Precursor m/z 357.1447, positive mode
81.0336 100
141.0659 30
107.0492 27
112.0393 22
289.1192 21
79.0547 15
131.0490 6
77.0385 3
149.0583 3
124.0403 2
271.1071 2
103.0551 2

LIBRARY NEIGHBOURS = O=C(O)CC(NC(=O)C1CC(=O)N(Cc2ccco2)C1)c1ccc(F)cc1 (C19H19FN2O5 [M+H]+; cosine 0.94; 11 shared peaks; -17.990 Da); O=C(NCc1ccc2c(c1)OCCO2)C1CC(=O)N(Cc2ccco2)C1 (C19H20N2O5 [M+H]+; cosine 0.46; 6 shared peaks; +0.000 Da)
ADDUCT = [M+H]+
NEUTRAL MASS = 356.1372
FORMULA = C19H20N2O5
FRAGMENTS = 141.0659 C6H9N2O2+; 107.0492 C7H7O+; 81.0336 C5H5O+
SMILES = O=C(O)CC(NC(=O)C1CC(=O)N(Cc2ccco2)C1)c1ccccc1
INSTRUMENT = Bruker timsTOF Pro 2
COLLISION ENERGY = 20/40/60 eV combined
CCS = 184.4
